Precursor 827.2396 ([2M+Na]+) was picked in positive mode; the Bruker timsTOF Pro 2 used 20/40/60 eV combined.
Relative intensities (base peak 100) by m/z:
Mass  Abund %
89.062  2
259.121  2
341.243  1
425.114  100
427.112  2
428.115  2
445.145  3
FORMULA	C20H22N2O5S
FRAGMENTS	425.114 C20H22N2NaO5S+
SMILES	CCOC(=O)c1ccc(NC(=O)c2cccc(S(=O)(=O)N3CCCC3)c2)cc1
